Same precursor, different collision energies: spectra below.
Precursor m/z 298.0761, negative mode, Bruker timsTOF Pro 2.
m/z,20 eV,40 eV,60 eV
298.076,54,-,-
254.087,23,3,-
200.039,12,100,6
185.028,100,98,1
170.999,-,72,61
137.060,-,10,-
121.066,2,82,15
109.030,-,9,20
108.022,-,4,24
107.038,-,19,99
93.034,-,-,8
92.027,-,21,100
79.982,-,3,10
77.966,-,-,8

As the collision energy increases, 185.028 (C8H9O3S-) gives way to 92.027 (C6H4O-) as the dominant ion.
Ion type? [M-H]-. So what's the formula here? C13H17NO5S. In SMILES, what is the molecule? CCOc1cccc(S(=O)(=O)NC2CC(C(=O)O)C2)c1.
